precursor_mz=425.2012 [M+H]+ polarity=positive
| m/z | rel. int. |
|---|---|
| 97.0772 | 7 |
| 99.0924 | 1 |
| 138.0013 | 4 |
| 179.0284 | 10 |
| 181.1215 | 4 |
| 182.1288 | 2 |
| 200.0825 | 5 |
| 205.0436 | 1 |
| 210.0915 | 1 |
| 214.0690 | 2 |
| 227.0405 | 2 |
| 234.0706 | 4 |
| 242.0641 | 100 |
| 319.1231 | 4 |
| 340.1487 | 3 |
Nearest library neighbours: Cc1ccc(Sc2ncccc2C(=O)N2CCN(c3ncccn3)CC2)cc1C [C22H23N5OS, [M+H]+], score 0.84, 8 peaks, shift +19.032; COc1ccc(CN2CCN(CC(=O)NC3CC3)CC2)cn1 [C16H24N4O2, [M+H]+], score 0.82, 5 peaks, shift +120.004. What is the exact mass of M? 424.1933. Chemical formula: C23H28N4O2S. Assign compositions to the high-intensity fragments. 242.0641 C14H12NOS+; 234.0706 C11H12N3OS+; 200.0825 C11H10N3O+; 179.0284 C8H7N2OS+; 138.0013 C6H4NOS+; 97.0772 C5H9N2+. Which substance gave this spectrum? N-cyclopropyl-2-(4-{2-[(2,4-dimethylphenyl)sulfanyl]pyridine-3-carbonyl}piperazin-1-yl)acetamide. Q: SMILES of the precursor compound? C1CN(CC(=O)NC2CC2)CCN1C(=O)c1cccnc1Sc1ccc(C)cc1C. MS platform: Bruker timsTOF Pro 2. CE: 40 eV. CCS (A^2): 206.8.
